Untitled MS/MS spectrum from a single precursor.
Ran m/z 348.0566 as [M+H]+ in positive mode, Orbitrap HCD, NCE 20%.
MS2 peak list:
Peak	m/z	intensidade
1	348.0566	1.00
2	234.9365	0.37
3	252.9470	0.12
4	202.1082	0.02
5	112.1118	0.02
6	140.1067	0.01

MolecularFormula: C12H18IN3O. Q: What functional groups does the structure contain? amide, piperidine, pyrazole. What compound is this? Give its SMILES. CC1CC(C)CN(C(=O)c2nn(C)cc2I)C1. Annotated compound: 1-[(4-iodo-1-methyl-1H-pyrazol-3-yl)carbonyl]-3,5-dimethylpiperidine.
